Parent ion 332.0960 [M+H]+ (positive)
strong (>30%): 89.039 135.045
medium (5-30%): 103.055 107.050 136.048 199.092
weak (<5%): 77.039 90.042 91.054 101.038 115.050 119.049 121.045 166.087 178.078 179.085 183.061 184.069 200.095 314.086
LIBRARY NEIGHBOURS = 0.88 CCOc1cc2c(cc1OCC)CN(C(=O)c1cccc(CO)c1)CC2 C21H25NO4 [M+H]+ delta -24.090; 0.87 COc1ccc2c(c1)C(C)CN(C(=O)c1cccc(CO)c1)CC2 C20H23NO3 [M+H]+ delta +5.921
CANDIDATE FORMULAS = C10H17N7O2S2 (+0.6 ppm), C17H17NO4S (+2.7 ppm), C15H20ClFNO2P (-5.1 ppm), C18H10FN5O (+5.4 ppm), C10H11F6N5O (+5.9 ppm); 68 CHNOPSFCl formulas within 10 ppm
FORMULA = C17H17NO4S
DIAGNOSTIC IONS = 91.054 = benzyl/tropylium, 77.039 = phenyl
SMILES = CN(C(=O)c1cccc(CO)c1)C1CS(=O)(=O)c2ccccc21
NAME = N-(1,1-dioxo-2,3-dihydro-1lambda6-benzothiophen-3-yl)-3-(hydroxymethyl)-N-methylbenzamide
INSTRUMENT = Bruker timsTOF Pro 2
COLLISION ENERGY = 20/40/60 eV combined
CCS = 174.7
